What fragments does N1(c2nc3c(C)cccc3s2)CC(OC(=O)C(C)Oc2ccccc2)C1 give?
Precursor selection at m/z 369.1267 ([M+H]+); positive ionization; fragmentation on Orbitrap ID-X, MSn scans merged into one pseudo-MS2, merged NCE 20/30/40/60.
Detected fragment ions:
44.9793 10
78.0463 3 C6H6+
79.0541 5 C6H7+
104.0494 4
121.0105 8
123.0261 9
148.0214 8 C8H6NS+
149.0293 3 C8H7NS+
150.0371 16 C8H8NS+
162.0371 3 C9H8NS+
163.0449 12
164.0528 3
165.0481 11 C8H9N2S+
176.0528 28 C10H10NS+
177.0480 32 C9H9N2S+
186.0371 3 C11H8NS+
191.0636 16 C10H11N2S+
203.0636 100 C11H11N2S+
221.0743 27 C11H13N2OS+
369.1264 5 C20H21N2O3S+
